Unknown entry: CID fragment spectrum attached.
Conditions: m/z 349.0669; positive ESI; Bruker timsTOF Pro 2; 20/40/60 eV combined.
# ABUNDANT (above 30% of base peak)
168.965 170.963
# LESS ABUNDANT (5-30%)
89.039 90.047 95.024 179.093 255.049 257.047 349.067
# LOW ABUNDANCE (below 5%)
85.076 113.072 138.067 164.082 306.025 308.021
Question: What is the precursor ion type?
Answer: [M+H]+
Question: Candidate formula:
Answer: C15H17BrN4O
Question: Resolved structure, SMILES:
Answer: O=C(c1cn[nH]c1)N1CCN(Cc2ccc(Br)cc2)CC1
